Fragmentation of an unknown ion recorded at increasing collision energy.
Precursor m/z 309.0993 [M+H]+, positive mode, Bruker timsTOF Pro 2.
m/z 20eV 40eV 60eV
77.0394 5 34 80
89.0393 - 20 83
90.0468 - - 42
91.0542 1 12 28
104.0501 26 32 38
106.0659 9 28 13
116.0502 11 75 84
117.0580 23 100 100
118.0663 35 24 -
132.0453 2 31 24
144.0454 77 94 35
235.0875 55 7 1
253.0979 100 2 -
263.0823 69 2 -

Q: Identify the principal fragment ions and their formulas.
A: 132.0453 C8H6NO+, 106.0659 C7H8N+, 104.0501 C7H6N+, 89.0393 C7H5+, 77.0394 C6H5+
Q: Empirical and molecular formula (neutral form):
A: C16H12N4O3
Q: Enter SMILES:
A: O=C(O)c1cccc(NC(=O)c2cn(-c3ccccc3)nn2)c1
